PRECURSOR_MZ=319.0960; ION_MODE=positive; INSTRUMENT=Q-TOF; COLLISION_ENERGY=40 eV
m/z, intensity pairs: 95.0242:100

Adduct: [M+H]+
Formula: C15H15ClN4O2
Smiles: c1(-c2ccnn2C(C)C)nc(-c2cccc(Cl)c2OC)no1
